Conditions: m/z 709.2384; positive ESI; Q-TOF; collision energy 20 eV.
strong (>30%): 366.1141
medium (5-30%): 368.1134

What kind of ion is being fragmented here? [2M+Na]+
What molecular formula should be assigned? C19H21NO3S
